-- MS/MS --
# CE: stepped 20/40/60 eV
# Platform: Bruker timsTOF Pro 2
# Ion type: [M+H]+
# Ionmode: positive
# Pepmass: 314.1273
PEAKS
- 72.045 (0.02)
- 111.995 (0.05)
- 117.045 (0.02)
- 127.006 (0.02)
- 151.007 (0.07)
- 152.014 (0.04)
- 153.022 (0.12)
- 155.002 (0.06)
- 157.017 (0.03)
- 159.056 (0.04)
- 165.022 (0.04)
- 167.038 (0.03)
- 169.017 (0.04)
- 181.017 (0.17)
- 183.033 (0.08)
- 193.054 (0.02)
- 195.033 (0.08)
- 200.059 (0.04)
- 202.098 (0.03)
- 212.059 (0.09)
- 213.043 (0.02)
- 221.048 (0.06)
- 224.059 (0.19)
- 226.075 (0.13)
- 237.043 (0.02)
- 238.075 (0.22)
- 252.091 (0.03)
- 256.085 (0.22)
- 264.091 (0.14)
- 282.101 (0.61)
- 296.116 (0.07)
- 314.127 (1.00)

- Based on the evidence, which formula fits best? C14H20ClN3O3
- What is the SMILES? C1C(OC)CC(CO)N1c1ncc(C(=O)N(C)C)cc1Cl
